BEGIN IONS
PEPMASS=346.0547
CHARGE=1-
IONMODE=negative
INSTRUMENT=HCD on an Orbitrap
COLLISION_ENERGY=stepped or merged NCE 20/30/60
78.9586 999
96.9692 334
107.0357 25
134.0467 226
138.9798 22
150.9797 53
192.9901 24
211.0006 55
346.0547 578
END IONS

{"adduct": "[M-H]-", "precursor_ion": "C10H13N5O7P-", "fragments": "134.0467 C5H4N5-, 96.9692 H2O4P-, 78.9586 O3P-", "formula": "C10H14N5O7P", "rdbe": "7", "class": "Purine nucleotides / Purine ribonucleotides", "smiles": "Nc1ncnc2c1ncn2C1OC(COP(=O)(O)O)C(O)C1O", "name": "5'-adenylic acid", "reported_from": "Homo sapiens, Caenorhabditis elegans and 2 more"}
